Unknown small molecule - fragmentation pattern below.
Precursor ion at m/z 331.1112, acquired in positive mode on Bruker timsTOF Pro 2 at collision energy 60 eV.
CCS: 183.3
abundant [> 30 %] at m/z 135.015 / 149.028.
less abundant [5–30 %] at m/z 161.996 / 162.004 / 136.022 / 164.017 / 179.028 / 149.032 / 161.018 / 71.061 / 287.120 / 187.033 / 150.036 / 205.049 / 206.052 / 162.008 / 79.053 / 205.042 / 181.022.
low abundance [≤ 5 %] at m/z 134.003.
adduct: [M+H]+
formula: C17H18N2O3S
smiles: O=C(O)C1CC2CCCCC2N1C(=O)c1ccc2ncsc2c1
